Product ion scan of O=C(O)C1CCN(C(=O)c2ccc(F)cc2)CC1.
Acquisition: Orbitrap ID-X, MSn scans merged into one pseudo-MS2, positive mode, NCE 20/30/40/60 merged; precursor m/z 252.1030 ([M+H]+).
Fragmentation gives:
High (over 30%): 75.0228 [C6H3+] 113.0396 123.0239 [C7H4FO+]. Mid (5 to 30%): 74.0150 [C6H2+] 95.0291 [C6H4F+] 112.0754 [C6H10NO+] 252.1028 [C13H15FNO3+].
